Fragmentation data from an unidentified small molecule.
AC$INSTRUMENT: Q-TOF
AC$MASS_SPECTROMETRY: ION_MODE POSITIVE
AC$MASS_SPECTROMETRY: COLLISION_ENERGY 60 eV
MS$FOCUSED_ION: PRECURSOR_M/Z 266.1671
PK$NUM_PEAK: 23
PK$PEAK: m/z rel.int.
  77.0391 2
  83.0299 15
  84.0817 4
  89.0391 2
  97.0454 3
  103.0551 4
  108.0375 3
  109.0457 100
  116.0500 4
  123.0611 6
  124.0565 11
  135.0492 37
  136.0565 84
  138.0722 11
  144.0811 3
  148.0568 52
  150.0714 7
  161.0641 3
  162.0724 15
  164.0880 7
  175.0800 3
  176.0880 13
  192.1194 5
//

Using [M+H]+, the arithmetic 266.1671 - 1.0073 gives 265.1598 Da for M.
10 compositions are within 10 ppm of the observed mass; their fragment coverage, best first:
C14H20FN3O +3.0 ppm, 87%
C7H17F2N9 +8.8 ppm, 57%
C9H23N5O2S +9.7 ppm, 8%
C17H19N3 +7.3 ppm, 3%
Top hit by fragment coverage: C14H20FN3O [+3.0 ppm, RDBE 6]
Fragment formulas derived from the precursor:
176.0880 C11H11FN+, loss of C3H10N2O
162.0724 C10H9FN+, loss of C4H12N2O
148.0568 C9H7FN+, loss of C5H14N2O
138.0722 C8H9FN+, loss of C6H12N2O
136.0565 C8H7FN+, loss of C6H14N2O
135.0492 C8H6FN+, loss of C6H15N2O
109.0457 C7H6F+, loss of C7H15N3O; fluorobenzyl
Substructure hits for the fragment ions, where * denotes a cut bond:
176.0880 *c1cc(F)ccc1N1CCCC(*)C1
109.0457 *c1ccc(F)cc1C
This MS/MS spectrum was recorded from CNC(=O)NC1CCCN(c2ccc(F)cc2C)C1, which has the formula C14H20FN3O.
